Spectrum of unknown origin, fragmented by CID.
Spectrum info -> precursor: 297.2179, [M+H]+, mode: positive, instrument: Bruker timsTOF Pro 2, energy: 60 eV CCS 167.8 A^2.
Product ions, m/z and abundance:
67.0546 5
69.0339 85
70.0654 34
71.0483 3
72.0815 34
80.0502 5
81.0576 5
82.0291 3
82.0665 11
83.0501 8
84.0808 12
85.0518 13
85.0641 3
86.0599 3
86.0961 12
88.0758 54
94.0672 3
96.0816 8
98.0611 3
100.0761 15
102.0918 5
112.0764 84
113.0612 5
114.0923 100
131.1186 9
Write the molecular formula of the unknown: C16H28N2O3
Candidate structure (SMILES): C1COC(C)C1C(=O)N(CC1CC1)CC1CN(C)CCO1
